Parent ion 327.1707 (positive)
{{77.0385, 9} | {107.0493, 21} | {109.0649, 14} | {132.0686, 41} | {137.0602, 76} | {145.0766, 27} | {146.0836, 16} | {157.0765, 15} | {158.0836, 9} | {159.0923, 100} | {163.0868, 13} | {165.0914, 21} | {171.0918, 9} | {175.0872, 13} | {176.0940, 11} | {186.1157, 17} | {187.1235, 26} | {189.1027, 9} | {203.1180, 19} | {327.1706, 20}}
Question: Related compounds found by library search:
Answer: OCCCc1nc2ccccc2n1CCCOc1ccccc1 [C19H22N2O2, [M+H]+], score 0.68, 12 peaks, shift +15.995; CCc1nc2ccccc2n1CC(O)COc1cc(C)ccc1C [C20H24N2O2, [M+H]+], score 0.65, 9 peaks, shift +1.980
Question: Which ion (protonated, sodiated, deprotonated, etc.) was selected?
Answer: [M+H]+
Question: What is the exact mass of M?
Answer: 326.1630
Question: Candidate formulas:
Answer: C19H22N2O3 (+1.2 ppm), C12H28ClN4O2P (-1.3 ppm), C12H19FN8O2 (+5.9 ppm), C16H26N2O3S (-9.2 ppm), C11H23FN4O6 (+10.0 ppm); 42 CHNOPSFCl formulas within 10 ppm
Question: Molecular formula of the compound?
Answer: C19H22N2O3
Question: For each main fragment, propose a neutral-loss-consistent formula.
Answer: 159.0923 C10H11N2+, 137.0602 C8H9O2+, 132.0686 C8H8N2+
Question: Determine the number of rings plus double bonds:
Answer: 10
Question: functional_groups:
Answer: alcohol; methoxy; benzene ring; imidazole
Question: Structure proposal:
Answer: COc1cccc(OCCCn2c(CCO)nc3ccccc32)c1
Question: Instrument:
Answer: Bruker timsTOF Pro 2
Question: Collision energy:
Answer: 40 eV
Question: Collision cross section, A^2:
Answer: 175.1
